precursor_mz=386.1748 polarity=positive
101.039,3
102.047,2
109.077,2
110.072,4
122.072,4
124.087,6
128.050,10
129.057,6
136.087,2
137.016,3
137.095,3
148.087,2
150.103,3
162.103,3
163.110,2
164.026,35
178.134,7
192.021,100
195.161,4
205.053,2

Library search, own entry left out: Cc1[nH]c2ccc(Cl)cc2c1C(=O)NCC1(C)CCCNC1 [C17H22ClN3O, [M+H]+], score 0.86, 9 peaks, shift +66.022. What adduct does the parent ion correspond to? [M+H]+. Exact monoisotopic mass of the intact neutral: 385.1669. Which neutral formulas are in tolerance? C20H24ClN5O (+1.5 ppm), C18H20FN7O2 (+3.3 ppm), C16H30F2NO3PS (+6.0 ppm); 82 CHNOPSFCl formulas within 10 ppm. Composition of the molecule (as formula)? C20H24ClN5O. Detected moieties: amide, benzene ring, indole, piperidine, pyrazole, aryl chloride. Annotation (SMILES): Cc1cc(N2CCCC(NC(=O)c3c(C)[nH]c4ccc(Cl)cc34)C2)n(C)n1. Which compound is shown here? 5-chloro-N-[1-(1,3-dimethyl-1H-pyrazol-5-yl)piperidin-3-yl]-2-methyl-1H-indole-3-carboxamide. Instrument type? Bruker timsTOF Pro 2. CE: 60 eV. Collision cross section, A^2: 184.9.
